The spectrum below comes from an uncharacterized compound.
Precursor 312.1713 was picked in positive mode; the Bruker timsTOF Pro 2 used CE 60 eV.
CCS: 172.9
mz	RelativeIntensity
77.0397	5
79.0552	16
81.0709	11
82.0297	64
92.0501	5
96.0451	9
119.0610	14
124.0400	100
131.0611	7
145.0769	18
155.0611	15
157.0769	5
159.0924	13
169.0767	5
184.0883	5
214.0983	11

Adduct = [M+H]+
Formula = C18H21N3O2
Groups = amide, aniline nitrogen, benzene ring, piperidine, pyrrolidine
Smiles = Cc1nc(C(=O)Nc2ccccc2N2CC3CCC2C3)c(C)o1
